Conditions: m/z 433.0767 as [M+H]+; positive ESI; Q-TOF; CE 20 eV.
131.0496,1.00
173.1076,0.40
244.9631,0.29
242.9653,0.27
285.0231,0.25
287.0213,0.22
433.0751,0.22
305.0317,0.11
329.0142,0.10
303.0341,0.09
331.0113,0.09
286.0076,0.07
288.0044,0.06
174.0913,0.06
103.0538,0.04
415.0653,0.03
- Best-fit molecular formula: C20H21BrN2O4
- Annotate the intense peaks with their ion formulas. 329.0142 C12H14BrN2O4+, 303.0341 C11H16BrN2O3+, 286.0076 C11H13BrNO3+, 285.0231 C11H14BrN2O2+, 242.9653 C9H8BrO3+, 174.0913 C11H12NO+, 173.1076 C11H13N2+, 131.0496 C9H7O+
- Structure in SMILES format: C1C(=O)NCCN(C(=O)c2cc(OC)c(Br)c(OC)c2)C1c1ccccc1
- What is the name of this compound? 1-(4-bromo-3,5-dimethoxybenzoyl)-7-phenyl-1,4-diazepan-5-one
